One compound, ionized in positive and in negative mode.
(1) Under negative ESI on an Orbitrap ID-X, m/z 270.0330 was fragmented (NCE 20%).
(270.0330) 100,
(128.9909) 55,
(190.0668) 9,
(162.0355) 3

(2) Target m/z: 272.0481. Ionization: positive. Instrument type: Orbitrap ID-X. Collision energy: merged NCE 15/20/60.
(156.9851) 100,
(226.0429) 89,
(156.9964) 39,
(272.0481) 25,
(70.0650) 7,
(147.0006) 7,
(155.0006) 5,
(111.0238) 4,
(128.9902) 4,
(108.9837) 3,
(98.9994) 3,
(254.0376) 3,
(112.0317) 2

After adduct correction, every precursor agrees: 271.0403 from 270.0330 as [M-H]-; 271.0408 from 272.0481 as [M+H]+.
MolecularFormula:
C12H11ClFNO3
Peak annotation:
from the [M+H]+ precursor, 226.0429 C11H10ClFNO+; 156.9851 C7H3ClFO+; 128.9902 C6H3ClF+; 70.0650 C4H8N+
Inferred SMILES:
O=C(O)C1CCCN1C(=O)c1cccc(F)c1Cl
